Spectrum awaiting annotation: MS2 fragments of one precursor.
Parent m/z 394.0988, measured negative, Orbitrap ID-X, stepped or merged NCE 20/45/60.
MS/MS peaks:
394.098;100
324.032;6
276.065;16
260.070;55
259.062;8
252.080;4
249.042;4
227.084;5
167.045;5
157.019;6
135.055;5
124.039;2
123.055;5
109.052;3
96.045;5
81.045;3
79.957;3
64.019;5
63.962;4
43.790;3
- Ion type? [M-H]-
- From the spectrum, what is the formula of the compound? C18H22ClN3O3S
- SMILES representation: C1CCN(S(=O)(=O)c2c(C)[nH]c(C(=O)NCc3ccccc3Cl)c2C)C1
- Name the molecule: N-[(2-CHLOROPHENYL)METHYL]-3,5-DIMETHYL-4-(PYRROLIDINE-1-SULFONYL)-1H-PYRROLE-2-CARBOXAMIDE
